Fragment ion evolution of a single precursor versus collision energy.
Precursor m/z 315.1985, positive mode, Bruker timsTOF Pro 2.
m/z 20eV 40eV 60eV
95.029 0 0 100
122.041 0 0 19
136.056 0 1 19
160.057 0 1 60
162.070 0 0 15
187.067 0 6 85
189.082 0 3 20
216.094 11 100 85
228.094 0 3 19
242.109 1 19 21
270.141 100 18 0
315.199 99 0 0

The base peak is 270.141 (C16H17FN3+) when the collision energy is low and 95.029 (C6H4F+) when it is high.
Precursor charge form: [M+H]+. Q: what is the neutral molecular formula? C18H23FN4. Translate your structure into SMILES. c1(-c2cccc(F)c2)cc(C)c(N2CCC(NCC)CC2)nn1. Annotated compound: N-ethyl-1-[6-(3-fluorophenyl)-4-methylpyridazin-3-yl]piperidin-4-amine.
